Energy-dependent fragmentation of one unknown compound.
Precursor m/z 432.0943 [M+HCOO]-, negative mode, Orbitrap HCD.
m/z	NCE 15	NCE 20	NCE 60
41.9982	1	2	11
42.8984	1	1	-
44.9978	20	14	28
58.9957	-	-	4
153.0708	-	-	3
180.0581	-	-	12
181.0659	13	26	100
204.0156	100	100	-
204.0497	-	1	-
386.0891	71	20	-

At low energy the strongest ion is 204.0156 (C7H10NO2S2-), but at high energy 181.0659 (C13H9O-) outgrows it.
FRAGMENTS: 386.0891 C20H20NO3S2-, 204.0156 C7H10NO2S2-, 181.0659 C13H9O-, 180.0581 C13H8O-, 41.9982 CNO-
FORMULA: C20H21NO3S2
SMILES: O=C(NCC1(O)CSCCSC1)C1c2ccccc2Oc2ccccc21
